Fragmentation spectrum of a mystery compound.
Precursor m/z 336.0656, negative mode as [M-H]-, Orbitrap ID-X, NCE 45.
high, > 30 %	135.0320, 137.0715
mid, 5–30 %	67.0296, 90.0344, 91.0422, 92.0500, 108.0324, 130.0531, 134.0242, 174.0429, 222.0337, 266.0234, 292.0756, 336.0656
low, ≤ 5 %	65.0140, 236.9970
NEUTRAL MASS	337.0732
PRECURSOR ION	C14H14N3O5S-
FRAGMENTS	292.0756 C13H14N3O3S-; 222.0337 C9H8N3O2S-; 137.0715 C7H9N2O-; 135.0320 C7H5NO2-; 134.0242 C7H4NO2-; 91.0422 C6H5N-; 90.0344 C6H4N-; 67.0296 C3H3N2-
NEUTRAL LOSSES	CO2 (carbon dioxide) to 292.0756
FORMULA	C14H15N3O5S
RDBE	9
GROUPS	carboxylic acid; aniline nitrogen; sulfonamide; benzene ring; pyrazole
SMILES	C1COCC1n1cc(S(=O)(=O)Nc2ccc(C(=O)O)cc2)cn1
